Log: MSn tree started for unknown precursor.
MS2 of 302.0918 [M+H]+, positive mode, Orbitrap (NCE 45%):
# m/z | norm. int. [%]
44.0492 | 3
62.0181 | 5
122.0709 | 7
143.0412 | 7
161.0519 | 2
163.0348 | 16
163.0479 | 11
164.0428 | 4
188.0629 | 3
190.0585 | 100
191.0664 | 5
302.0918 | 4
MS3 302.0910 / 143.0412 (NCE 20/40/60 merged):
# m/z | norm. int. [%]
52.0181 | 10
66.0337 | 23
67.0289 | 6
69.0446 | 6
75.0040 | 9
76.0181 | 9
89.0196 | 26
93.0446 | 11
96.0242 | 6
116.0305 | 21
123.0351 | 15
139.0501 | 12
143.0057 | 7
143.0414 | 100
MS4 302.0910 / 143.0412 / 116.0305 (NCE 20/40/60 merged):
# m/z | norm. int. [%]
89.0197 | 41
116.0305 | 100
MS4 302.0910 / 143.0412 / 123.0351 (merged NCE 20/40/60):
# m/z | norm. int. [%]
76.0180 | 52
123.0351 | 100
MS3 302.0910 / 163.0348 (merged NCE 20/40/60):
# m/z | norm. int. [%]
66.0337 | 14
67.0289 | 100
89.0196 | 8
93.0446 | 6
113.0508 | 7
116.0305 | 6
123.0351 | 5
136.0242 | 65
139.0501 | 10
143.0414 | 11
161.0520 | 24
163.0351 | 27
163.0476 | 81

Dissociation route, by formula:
C13H12F4N3O+, minus C7H7F2NO gives C6H5F2N2+, minus CHN gives C5H4F2N+
C13H12F4N3O+, minus C7H7F2NO gives C6H5F2N2+, minus FH gives C6H4FN2+
1. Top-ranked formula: C13H11F4N3O
2. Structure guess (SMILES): Fc1ccc(OCCNc2cc(C(F)(F)F)ncn2)cc1
